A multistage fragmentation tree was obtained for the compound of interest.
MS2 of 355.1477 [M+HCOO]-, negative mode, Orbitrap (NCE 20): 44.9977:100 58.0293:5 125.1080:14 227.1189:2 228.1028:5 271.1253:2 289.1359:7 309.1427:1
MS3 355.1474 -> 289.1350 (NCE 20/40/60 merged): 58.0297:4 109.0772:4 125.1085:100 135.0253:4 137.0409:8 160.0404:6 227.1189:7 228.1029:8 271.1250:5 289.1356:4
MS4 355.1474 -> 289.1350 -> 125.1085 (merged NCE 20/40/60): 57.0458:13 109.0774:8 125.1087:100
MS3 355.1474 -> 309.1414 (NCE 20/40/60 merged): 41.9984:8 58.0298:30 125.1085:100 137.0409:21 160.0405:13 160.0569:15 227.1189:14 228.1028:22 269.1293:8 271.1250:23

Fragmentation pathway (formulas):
C17H21F2N2O4- -(CH3FO2)-> C16H18FN2O2- -(C9H5FO2)-> C7H13N2-
C17H21F2N2O4- -(CH2O2)-> C16H19F2N2O2-
FORMULA: C16H20F2N2O2
SMILES: CC(=O)NC(CC(=O)NC1CCCC1)c1c(F)cccc1F
NAME: N-cyclopentyl-3-(2,6-difluorophenyl)-3-acetamidopropanamide
